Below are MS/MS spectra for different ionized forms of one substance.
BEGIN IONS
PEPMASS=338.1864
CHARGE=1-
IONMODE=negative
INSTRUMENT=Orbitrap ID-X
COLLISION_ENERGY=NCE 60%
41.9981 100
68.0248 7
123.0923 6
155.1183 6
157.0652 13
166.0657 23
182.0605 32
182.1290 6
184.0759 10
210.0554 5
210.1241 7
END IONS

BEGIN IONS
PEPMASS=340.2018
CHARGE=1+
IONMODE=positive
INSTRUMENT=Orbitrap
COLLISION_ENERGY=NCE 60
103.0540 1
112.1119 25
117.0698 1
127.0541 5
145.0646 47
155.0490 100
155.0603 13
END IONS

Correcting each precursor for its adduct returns 339.1937 from 338.1864 as [M-H]-; 339.1945 from 340.2018 as [M+H]+.
Q: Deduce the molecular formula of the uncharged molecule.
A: C20H25N3O2
Q: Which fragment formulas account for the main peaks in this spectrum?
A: from the [M+H]+ precursor, 155.0490 C11H7O+, 127.0541 C10H7+, 112.1119 C7H14N+
Q: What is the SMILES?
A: CN1CCC(CNC(=O)CNC(=O)c2ccc3ccccc3c2)CC1
